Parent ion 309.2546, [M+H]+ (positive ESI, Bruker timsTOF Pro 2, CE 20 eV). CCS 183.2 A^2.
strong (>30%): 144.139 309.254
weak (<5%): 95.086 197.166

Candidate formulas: C15H33FN2O3 (-0.6 ppm), C18H32N2O2 (+3.1 ppm), C11H29FN8O (+8.1 ppm); 7 CHNOPSFCl formulas within 10 ppm
Which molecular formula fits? C18H32N2O2
Give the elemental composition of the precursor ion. C18H33N2O2+
What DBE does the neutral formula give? 4
What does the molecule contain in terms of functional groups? alcohol, urea
Propose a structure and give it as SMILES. CN(C(=O)NC1CCCC(C2CC2)C1)C1CCC(CO)CC1
